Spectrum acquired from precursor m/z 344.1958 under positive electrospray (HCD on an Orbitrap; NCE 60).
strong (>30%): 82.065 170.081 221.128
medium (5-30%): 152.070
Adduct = [M+H]+
Candidate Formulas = C15H29F3NO2P (-0.8 ppm), C9H23F2N9O3 (-1.9 ppm), C12H30FN5OS2 (+2.7 ppm), C19H25N3O3 (-3.1 ppm), C11H27ClFN7O2 (-3.9 ppm); 18 CHNOPSFCl formulas within 5 ppm
Formula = C19H25N3O3
Precursor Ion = C19H26N3O3+
Fragments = 221.128 C12H17N2O2+, 152.070 C8H10NO2+, 82.065 C5H8N+
Name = 1-(2-METHOXYPHENYL)-4-[5-METHYL-2-(PROPAN-2-YL)-1,3-OXAZOLE-4-CARBONYL]PIPERAZINE
Smiles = COc1ccccc1N1CCN(C(=O)c2nc(C(C)C)oc2C)CC1
